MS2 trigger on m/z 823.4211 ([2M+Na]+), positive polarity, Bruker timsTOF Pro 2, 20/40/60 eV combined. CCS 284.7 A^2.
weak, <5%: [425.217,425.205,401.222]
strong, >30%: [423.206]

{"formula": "C26H28N2O2"}
